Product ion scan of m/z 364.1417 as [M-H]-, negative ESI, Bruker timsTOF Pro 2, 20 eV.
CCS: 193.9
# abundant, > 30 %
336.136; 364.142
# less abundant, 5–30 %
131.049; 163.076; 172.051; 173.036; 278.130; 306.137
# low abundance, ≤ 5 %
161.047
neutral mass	365.1488
formula	C19H19N5O3
fragments	306.137 C17H16N5O-; 163.076 C10H11O2-; 131.049 C9H7O-
rdbe	13
smiles	CC1(C)Cc2cccc(OCC(=O)Nc3cccc(-n4cnnn4)c3)c2O1
